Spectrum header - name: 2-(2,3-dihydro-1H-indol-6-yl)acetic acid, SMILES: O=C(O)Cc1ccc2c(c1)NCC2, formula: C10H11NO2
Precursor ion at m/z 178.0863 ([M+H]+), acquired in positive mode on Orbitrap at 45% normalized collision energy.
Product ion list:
- tall [above 30% of base peak]: 132.081 [C9H10N+]
- medium [5-30%]: 117.057 [C8H7N+], 178.086 [C10H12NO2+], 133.088 [C9H11N+], 115.054 [C9H7+], 105.070 [C8H9+], 134.096 [C9H12N+], 119.073 [C8H9N+]
- short [below 5%]: 160.076 [C10H10NO+], 131.073 [C9H9N+], 130.065 [C9H8N+], 91.054 [C7H7+]
